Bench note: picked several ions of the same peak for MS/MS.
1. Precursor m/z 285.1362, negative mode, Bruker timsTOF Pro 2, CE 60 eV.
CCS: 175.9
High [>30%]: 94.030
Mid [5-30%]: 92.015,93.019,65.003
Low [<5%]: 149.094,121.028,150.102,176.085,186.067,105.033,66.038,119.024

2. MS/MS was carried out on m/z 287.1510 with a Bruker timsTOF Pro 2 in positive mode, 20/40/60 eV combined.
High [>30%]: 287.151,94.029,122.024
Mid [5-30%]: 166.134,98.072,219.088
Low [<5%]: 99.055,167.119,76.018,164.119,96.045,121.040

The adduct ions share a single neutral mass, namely 286.1435 from 285.1362 as [M-H]-, 286.1437 from 287.1510 as [M+H]+.
{"formula": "C15H18N4O2", "fragments": "from the [M-H]- precursor, 94.030 C5H4NO-, 92.015 C5H2NO-", "name": "N-(3-cyclopentyl-1-methyl-1H-pyrazol-5-yl)-5-hydroxypyridine-3-carboxamide", "smiles": "Cn1nc(C2CCCC2)cc1NC(=O)c1cncc(O)c1"}
